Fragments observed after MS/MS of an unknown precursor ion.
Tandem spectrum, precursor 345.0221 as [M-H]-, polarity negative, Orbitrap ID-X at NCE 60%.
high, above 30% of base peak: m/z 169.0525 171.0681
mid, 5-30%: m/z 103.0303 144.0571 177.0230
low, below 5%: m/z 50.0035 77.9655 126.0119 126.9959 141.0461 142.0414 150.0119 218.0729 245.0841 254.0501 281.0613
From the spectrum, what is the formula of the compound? C15H11ClN4O2S
Structural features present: aniline nitrogen, sulfonamide, benzene ring, pyridine, pyrimidine, aryl chloride
Molecular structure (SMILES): n1cncc(-c2ccc(NS(=O)(=O)c3cccc(Cl)c3)nc2)c1
